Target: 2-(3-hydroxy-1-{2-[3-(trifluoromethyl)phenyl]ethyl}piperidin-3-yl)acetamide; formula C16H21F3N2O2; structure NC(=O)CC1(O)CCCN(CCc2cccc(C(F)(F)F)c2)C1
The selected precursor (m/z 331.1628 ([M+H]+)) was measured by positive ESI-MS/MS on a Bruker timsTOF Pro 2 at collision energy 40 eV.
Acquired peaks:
Ion m/z & Intensity [%] \\
96.081 & 7 \\
109.089 & 4 \\
133.045 & 7 \\
153.052 & 16 \\
173.058 & 28 \\
202.085 & 7 \\
268.132 & 100 \\
313.153 & 7 \\
CCS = 169.7
